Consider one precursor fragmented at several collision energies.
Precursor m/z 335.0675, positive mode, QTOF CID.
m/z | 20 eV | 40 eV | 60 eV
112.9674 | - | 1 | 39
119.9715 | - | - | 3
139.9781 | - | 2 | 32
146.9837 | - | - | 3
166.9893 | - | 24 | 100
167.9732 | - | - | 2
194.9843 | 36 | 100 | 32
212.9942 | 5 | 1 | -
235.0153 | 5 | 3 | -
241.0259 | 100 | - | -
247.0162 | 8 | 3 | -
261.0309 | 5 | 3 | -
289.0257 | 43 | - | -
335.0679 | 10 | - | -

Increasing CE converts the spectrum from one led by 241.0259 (C7H8F3N2O2S+) to one led by 166.9893 (C4H2F3N2S+).
1. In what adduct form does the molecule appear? [M+H]+
2. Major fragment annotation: 289.0257 C11H8F3N2O2S+; 241.0259 C7H8F3N2O2S+; 194.9843 C5H2F3N2OS+; 166.9893 C4H2F3N2S+
3. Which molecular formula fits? C13H13F3N2O3S
4. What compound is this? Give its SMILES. C#CCCCC(=O)Nc1nc(C(=O)OCC)c(C(F)(F)F)s1
5. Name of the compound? ethyl 2-(hex-5-ynamido)-5-(trifluoromethyl)-1,3-thiazole-4-carboxylate
